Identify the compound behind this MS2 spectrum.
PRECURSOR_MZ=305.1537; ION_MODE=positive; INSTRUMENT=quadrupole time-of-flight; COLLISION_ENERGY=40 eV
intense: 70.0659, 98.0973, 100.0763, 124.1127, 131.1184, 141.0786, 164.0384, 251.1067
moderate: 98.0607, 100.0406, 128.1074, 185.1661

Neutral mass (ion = [M+H]+): 305.1537 - 1.0073 = 304.1464 Da.
At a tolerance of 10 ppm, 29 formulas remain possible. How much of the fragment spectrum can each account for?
C13H22ClFN4O -0.6 ppm, 86%
C11H18F2N6O2 +1.6 ppm, 100%
C13H24N2O4S +2.5 ppm, 100%
C14H17FN6O +5.4 ppm, 94%
Explained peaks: C13H24N2O4S ties C11H18F2N6O2. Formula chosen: C13H24N2O4S (+2.5 ppm, RDBE 3).
Interpreting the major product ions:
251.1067 C9H19N2O4S+, loss of C4H6
164.0384 C5H10NO3S+, loss of C8H15NO
131.1184 C6H15N2O+, loss of C7H10O3S
124.1127 C8H14N+, loss of C5H11NO4S
100.0763 C5H10NO+, loss of C8H15NO3S; methylene-morpholinium
98.0973 C6H12N+, loss of C7H13NO4S
70.0659 C4H8N+, loss of C9H17NO4S
The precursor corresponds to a C13H24N2O4S species with structure CN(CC1CC1)CC1CN(C(=O)CS(C)(=O)=O)CCO1.
